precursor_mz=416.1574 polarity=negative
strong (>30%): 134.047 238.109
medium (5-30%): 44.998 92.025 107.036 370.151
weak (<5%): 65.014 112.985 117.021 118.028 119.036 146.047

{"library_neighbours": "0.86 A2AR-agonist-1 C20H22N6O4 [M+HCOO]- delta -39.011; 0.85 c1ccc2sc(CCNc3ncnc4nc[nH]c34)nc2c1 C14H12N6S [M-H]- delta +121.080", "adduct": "[M+HCOO]-", "formula": "C18H21N5O4", "fragments": "370.151 C18H20N5O4-; 146.047 C6H4N5-; 134.047 C5H4N5-", "diagnostic_ions": "134.047 = deprotonated adenine", "smiles": "c1nc(NCCc2ccccc2)c2ncn(C3OC(CO)C(O)C3O)c2n1", "instrument": "Orbitrap ID-X, MSn scans merged into one pseudo-MS2", "collision_energy": "NCE 15/20/40/60 merged"}
